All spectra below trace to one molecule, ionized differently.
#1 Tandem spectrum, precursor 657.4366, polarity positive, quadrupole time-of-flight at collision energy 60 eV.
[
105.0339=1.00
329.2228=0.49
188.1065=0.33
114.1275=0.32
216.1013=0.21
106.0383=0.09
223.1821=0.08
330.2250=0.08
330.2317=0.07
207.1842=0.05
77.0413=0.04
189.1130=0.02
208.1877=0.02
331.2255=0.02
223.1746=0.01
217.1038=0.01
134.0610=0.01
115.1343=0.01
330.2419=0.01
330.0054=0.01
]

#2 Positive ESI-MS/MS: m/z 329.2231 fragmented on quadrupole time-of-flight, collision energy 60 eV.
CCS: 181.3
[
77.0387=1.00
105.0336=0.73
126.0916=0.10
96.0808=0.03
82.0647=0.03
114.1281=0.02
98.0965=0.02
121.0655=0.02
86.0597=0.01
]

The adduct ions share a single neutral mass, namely 328.2147 from 657.4366 as [2M+H]+; 328.2158 from 329.2231 as [M+H]+.
Elemental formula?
C20H28N2O2
Top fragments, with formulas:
from the [2M+H]+ precursor, 329.2228 C20H29N2O2+, 216.1013 C13H14NO2+, 188.1065 C12H14NO+, 114.1275 C7H16N+, 105.0339 C7H5O+
Give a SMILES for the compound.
CCC1CC(C)CN1C(=O)C1CCN(C(=O)c2ccccc2)CC1
Known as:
1-benzoyl-4-(2-ethyl-4-methylpyrrolidine-1-carbonyl)piperidine
